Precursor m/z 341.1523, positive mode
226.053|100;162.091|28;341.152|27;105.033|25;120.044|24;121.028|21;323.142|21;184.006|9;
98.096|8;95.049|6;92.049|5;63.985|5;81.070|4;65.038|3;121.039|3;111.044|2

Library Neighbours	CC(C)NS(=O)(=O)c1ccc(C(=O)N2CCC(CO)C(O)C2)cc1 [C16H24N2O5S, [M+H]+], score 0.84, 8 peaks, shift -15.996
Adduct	[M+H]+
Neutral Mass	340.1457
Formula	C16H24N2O4S
Rdbe	6
Smiles	CC(C)NS(=O)(=O)c1ccc(C(=O)N2CCC(C)C(O)C2)cc1
Instrument	Orbitrap ID-X
Collision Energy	stepped or merged NCE 20/30/60
